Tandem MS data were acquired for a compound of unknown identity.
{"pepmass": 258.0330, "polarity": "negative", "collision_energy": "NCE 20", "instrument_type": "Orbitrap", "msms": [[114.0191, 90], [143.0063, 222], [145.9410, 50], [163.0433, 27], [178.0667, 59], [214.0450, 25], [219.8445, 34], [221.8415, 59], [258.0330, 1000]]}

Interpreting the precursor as [M-H]- gives M = 258.0330 + 1.0073, i.e. 259.0403 Da.
Formula: C11H11ClFNO3, -3.4 ppm, RDBE 6 (one of 15 candidates at 5 ppm).
The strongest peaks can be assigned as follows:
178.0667 C10H9FNO-, loss of CHClO2
143.0063 C7H5ClF-, loss of C4H5NO3
114.0191 C4H4NO3-, loss of C7H6ClF
Matched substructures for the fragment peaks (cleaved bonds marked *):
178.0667 *c1cc(F)c(C)cc1C(=O)NC(*)C
143.0063 *c1cc(C)c(F)cc1Cl
114.0191 *C(=O)NC(C)C(=O)O
In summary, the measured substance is Cc1cc(C(=O)NC(C)C(=O)O)c(Cl)cc1F, of composition C11H11ClFNO3.
